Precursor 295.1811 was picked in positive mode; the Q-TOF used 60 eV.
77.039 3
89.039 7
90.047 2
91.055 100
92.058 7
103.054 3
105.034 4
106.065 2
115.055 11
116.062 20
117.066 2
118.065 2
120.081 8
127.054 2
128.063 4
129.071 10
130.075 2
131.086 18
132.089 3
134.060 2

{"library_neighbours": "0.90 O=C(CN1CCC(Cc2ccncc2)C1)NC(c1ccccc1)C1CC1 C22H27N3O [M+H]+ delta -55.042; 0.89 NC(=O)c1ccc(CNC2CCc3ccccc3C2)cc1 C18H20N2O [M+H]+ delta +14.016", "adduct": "[M+H]+", "candidate_formulas": "C16H23FN2O2 (-1.8 ppm), C19H22N2O (+2.1 ppm), C9H20F2N8O (+3.4 ppm), C9H23FN8S (-4.1 ppm), C16H26N2OS (-9.4 ppm); 15 CHNOPSFCl formulas within 10 ppm", "formula": "C19H22N2O", "diagnostic_ions": "105.034 = benzoyl; 91.055 = benzyl/tropylium; 77.039 = phenyl", "smiles": "C(=O)(c1ccc(CN)cc1)N(C)C1CCc2ccccc2C1"}
